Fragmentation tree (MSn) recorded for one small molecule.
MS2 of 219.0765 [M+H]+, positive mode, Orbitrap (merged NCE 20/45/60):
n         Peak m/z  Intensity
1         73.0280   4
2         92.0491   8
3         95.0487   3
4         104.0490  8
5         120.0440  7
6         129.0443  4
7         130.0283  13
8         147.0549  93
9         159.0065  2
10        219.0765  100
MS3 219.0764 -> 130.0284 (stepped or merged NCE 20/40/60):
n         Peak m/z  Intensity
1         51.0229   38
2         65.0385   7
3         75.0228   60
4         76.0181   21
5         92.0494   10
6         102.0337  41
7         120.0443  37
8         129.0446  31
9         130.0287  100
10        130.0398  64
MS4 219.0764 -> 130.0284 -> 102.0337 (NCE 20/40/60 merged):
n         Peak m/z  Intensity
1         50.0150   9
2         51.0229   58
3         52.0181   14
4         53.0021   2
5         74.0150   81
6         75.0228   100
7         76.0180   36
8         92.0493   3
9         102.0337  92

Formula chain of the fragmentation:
C11H11N2O3+ -(C3H7NO2)-> C8H4NO+ -(CO)-> C7H4N+
- Best-fit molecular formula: C11H10N2O3
- Chemical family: Organoheterocyclic compounds / Diazanaphthalenes
- SMILES: O=C(O)CCn1cnc2ccccc2c1=O
